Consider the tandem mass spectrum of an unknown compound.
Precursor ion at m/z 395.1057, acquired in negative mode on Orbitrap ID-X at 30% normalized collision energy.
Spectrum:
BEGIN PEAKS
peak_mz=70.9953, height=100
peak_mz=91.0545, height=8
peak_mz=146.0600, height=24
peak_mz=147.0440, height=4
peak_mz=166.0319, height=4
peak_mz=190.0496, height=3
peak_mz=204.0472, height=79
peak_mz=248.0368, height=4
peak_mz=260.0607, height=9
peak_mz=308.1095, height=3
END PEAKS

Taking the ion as [M-H]-, the neutral mass is 395.1057 + 1.0073 = 396.1130 Da.
Candidates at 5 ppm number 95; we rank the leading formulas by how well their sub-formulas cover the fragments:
C21H20N2O4S -3.5 ppm, 100%
C16H20F4N2O3S -0.3 ppm, 99%
C14H17FN8O3S +0.4 ppm, 99%
C15H21N6O3PS -0.9 ppm, 99%
Fragment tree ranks C21H20N2O4S first (-3.5 ppm, RDBE 13).
Identify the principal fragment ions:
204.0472 C11H10NOS-, loss of C10H9NO3
147.0440 C9H7O2-, loss of C12H12N2O2S
146.0600 C9H8NO-, loss of C12H11NO3S
91.0545 C7H7-, loss of C14H12N2O4S
The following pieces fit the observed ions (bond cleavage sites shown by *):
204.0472 *c1sc(-c2cccc(OC)c2)nc1C
147.0440 *C(Cc1ccccc1)C(=O)O
91.0545 *Cc1ccccc1
Which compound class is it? Organic acids and derivatives > Carboxylic acids and derivatives > Amino acids, peptides, and analogues
The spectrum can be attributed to EiM08-12838, C21H20N2O4S, COc1cccc(-c2nc(C)c(C(=O)NC(Cc3ccccc3)C(=O)O)s2)c1.
